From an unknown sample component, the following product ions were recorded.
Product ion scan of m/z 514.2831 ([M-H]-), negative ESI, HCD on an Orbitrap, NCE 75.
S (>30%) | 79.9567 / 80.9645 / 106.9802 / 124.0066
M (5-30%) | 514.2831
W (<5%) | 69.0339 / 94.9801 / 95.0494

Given [M-H]-, one obtains M = 514.2831 + 1.0073 = 515.2904 Da.
Got 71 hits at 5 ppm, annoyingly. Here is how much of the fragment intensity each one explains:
C27H46FNO3S2 +0.1 ppm, 100%
C19H42FN7O6S +0.5 ppm, 100%
C20H46N5O6PS -0.5 ppm, 100%
C26H45NO7S -2.5 ppm, 100%
Parsimony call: C26H45NO7S (-2.5 ppm, RDBE 5) beats C27H46FNO3S2, which covers the fragments equally but needs more heteroatom kinds.
So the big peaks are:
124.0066 C2H6NO3S-, loss of C24H38O4; taurine
106.9802 C2H3O3S-, loss of C24H41NO4
80.9645 HO3S-, loss of C26H43NO4
79.9567 O3S-, loss of C26H44NO4; SO3 radical anion
Parts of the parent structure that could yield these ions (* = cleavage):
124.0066 *NCCS(=O)(=O)O
106.9802 *CCS(=O)(=O)O
80.9645 *S(=O)(=O)O
79.9567 *S(=O)(=O)O
Pathway/superclass/class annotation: Terpenoids / Steroids / Cholane steroids
Which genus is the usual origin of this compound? Homo
The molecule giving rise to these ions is CC(CCC(=O)NCCS(=O)(=O)O)C1CCC2C3C(O)CC4CC(O)CCC4(C)C3CC(O)C12C (C26H45NO7S).
